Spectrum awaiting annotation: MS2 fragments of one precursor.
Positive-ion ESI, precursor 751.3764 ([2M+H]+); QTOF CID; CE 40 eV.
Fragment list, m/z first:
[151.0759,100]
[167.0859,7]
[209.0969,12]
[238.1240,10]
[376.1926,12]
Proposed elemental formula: C24H25NO3. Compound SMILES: COc1ccc(CNC(=O)CC(c2ccccc2)c2ccccc2)cc1OC. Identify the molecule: N-[(3,4-dimethoxyphenyl)methyl]-3,3-diphenylpropanamide.
